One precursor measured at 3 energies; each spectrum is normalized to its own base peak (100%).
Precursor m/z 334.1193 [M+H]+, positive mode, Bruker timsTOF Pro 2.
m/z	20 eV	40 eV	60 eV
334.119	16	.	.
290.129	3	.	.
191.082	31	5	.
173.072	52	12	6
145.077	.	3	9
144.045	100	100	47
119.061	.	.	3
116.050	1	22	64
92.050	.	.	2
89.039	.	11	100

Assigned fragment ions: 191.082 C10H11N2O2+; 173.072 C10H9N2O+; 144.045 C9H6NO+; 116.050 C8H6N+. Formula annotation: C19H15N3O3. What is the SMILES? Cc1cccc2nc(COC(=O)c3cc4ccccc4[nH]3)cc(=O)n12.
